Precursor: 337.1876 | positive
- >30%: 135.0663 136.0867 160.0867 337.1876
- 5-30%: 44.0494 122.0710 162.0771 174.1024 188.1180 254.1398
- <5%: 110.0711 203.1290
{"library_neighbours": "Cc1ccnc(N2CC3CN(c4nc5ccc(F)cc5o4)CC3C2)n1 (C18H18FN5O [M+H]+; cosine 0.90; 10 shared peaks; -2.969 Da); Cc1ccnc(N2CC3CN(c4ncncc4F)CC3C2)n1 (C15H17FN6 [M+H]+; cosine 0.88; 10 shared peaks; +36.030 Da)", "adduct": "[M+H]+", "formula": "C17H20N8", "smiles": "c1(N2CC3CN(c4nccc(C)n4)CC3C2)cc(C)nc2ncnn12", "instrument": "Orbitrap ID-X", "collision_energy": "45% (normalized)"}
